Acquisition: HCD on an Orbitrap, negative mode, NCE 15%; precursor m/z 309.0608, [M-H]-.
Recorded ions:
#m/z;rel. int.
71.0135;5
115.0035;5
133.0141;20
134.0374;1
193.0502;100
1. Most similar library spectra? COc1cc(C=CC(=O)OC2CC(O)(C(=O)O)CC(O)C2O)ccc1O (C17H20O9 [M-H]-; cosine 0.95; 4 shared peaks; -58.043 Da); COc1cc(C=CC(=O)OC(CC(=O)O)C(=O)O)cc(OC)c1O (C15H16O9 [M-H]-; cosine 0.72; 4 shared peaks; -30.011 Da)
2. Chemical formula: C14H14O8
3. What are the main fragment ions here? 193.0502 C10H9O4-, 133.0141 C4H5O5-, 71.0135 C3H3O2-
4. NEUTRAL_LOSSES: C10H8O3 (a feruloyl unit) to 133.0141
5. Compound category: Cinnamic acids and derivatives / Hydroxycinnamic acids and derivatives
6. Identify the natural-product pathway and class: Shikimates and Phenylpropanoids / Phenylpropanoids (C6-C3)
7. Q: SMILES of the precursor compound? COc1cc(C=CC(=O)OC(CC(=O)O)C(=O)O)ccc1O
8. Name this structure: feruloyl malate
9. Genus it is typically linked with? Vicia
